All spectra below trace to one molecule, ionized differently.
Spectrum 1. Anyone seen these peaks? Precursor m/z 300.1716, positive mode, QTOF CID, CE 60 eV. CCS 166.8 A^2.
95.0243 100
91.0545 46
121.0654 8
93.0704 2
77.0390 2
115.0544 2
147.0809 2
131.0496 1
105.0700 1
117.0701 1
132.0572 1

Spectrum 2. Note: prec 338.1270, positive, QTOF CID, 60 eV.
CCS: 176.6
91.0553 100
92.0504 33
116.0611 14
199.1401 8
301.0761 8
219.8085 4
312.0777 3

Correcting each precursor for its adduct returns 299.1643 from 300.1716 as [M+H]+, 299.1638 from 338.1270 as [M+K]+.
1. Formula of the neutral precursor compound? C17H21N3O2
2. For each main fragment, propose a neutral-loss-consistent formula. from the [M+H]+ precursor, 121.0654 C8H9O+, 95.0243 C4H3N2O+, 91.0545 C7H7+
3. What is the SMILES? C(c1ccccc1OC)C1CCCN(C(=O)c2cc[nH]n2)C1
